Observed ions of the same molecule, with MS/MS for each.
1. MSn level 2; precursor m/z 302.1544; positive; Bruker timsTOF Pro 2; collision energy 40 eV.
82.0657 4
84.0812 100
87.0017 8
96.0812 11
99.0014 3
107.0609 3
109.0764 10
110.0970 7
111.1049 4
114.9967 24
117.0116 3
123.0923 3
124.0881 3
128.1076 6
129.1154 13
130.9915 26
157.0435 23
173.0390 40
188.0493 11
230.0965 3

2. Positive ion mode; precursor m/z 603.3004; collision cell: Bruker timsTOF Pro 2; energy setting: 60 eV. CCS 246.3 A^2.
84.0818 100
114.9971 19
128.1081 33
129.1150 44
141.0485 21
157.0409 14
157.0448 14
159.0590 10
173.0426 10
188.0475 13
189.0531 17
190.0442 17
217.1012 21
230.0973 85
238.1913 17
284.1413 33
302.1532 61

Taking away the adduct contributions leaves 301.1471 from 302.1544 as [M+H]+, 301.1466 from 603.3004 as [2M+H]+.
1. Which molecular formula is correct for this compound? C13H23N3O3S
2. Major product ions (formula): from the [M+H]+ precursor, 173.0390 C6H9N2O2S+, 157.0435 C6H9N2OS+, 130.9915 C3H3N2O2S+, 114.9967 C3H3N2OS+, 84.0812 C5H10N+
3. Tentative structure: CC1CN(S(=O)(=O)c2cn(C(C)C)cn2)CC(C)(C)O1
